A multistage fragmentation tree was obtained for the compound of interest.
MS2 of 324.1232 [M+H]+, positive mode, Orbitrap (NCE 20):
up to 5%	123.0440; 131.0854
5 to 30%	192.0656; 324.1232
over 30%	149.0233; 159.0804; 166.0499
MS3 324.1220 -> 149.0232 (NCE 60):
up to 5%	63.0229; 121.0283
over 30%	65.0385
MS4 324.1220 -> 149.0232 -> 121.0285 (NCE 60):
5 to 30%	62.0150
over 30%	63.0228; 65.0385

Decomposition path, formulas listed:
C19H18NO4+ -(C11H13NO)-> C8H5O3+ -(CO)-> C7H5O2+
Q: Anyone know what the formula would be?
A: C19H17NO4
Q: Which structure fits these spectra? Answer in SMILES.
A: CC(Cc1cc2ccccc2o1)NC(=O)c1ccc2c(c1)OCO2
